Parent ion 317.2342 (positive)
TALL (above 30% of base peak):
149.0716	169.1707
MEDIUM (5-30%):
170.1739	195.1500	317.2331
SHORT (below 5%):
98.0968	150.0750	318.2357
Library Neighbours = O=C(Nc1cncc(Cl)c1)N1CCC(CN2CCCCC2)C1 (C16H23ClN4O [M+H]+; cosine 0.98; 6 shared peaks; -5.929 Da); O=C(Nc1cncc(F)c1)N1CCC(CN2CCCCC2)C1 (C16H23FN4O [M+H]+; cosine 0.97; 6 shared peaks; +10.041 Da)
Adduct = [M+H]+
Candidate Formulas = C15H29FN4O2 (-1.7 ppm), C18H28N4O (+1.9 ppm), C17H33ClN2O (-3.9 ppm), C17H32O5 (+6.2 ppm); 10 CHNOPSFCl formulas within 10 ppm
Formula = C18H28N4O
Fragments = 195.1500 C11H19N2O+; 169.1707 C10H21N2+; 149.0716 C8H9N2O+
Groups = tertiary amine, urea, pyridine, piperidine, pyrrolidine
Smiles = Cc1ccc(NC(=O)N2CCC(CN3CCCCC3)C2)c(C)n1
Instrument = Bruker timsTOF Pro 2
Collision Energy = 20 eV
Ccs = 178.8
